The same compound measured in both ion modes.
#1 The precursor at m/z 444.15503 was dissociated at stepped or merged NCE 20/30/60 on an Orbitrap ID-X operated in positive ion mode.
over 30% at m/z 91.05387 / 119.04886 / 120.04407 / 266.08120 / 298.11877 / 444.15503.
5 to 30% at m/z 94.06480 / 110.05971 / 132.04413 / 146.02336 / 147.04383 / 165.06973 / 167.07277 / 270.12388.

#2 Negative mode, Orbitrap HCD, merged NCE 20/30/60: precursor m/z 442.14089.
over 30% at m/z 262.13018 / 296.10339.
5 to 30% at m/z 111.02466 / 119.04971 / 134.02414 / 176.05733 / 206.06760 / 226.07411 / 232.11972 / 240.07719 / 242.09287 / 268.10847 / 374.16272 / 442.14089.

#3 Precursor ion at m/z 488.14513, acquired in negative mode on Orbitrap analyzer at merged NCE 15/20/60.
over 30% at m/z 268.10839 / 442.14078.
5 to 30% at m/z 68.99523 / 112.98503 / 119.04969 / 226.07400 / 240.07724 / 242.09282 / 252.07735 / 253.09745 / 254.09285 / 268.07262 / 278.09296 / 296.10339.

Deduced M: 443.1478 from 444.15503 as [M+H]+; 443.1482 from 442.14089 as [M-H]-; 443.1469 from 488.14513 as [M+HCOO]-.
Elemental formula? C25H21N3O5. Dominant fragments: from the [M-H]- precursor, 296.10339 C16H14N3O3-; 268.10847 C15H14N3O2-; 242.09287 C13H12N3O2-; 240.07719 C13H10N3O2-; 119.04971 C8H7O-. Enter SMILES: N1C(=O)C(C)Oc2ccc(NC(=O)c3cccc(NC(=O)C4Cc5ccccc5O4)c3)cc21.
